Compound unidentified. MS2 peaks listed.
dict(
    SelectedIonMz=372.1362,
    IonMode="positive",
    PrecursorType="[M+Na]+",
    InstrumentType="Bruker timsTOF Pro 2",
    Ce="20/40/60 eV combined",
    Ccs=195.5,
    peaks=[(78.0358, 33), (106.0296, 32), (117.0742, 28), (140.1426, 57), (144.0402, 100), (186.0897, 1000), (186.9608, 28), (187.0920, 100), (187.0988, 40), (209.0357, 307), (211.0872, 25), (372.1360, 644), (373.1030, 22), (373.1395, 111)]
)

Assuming [M+Na]+, subtracting the adduct gives 372.1362 - 22.9892 = 349.1470 Da for the neutral.
There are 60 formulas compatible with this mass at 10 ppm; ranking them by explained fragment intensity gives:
C11H24N7O2PS +5.7 ppm, 93%
C12H18F3N7O2 -1.2 ppm, 91%
C17H23N3O3S +2.8 ppm, 91%
C12H24ClN7OS +5.2 ppm, 91%
C12H26F2NO6P +1.1 ppm, 90%
Both C17H23N3O3S and C11H24N7O2PS account for the product ions equally. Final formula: C17H23N3O3S (+2.8 ppm, RDBE 8).
Reading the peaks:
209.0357 C7H10N2NaO2S+, loss of C10H13NO
186.0897 C10H13NNaO+, loss of C7H10N2O2S
106.0296 C6H4NO+, loss of C11H19N2NaO2S
Parts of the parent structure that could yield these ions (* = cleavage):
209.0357 *S(=O)(=O)c1cnn(C2CCC2)c1
186.0897 *Nc1cccc(C(C)(C)C)c1O
106.0296 *Nc1cccc(*)c1O
Solution: N-(3-tert-butyl-2-hydroxyphenyl)-1-cyclobutyl-1H-pyrazole-4-sulfonamide (C17H23N3O3S), SMILES O=S(=O)(Nc1cccc(C(C)(C)C)c1O)c1cnn(C2CCC2)c1.
Caveat: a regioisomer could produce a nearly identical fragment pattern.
